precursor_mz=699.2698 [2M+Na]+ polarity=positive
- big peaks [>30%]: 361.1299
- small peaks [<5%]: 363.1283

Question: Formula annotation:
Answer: C17H23ClN2O3
Question: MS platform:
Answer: Bruker timsTOF Pro 2
Question: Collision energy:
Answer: 20/40/60 eV combined
Question: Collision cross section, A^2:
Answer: 256.4
